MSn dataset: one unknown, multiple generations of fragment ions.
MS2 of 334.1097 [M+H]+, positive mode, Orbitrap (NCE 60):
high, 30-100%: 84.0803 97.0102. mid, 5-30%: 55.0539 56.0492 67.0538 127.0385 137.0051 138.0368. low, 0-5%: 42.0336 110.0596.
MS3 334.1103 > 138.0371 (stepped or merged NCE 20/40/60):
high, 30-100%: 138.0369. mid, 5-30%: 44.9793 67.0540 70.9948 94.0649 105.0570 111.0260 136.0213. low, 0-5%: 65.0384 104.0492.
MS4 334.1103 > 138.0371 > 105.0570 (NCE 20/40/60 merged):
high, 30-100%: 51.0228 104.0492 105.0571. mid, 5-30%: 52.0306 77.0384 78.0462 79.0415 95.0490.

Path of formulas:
C17H20NO4S+ -(C10H12O4)-> C7H8NS+ -(HS)-> C7H7N+
Q: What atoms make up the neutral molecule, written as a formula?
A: C17H19NO4S
Q: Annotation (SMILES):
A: C(C(=O)N1CCC(Oc2cc(C)oc(=O)c2)CC1)c1ccsc1
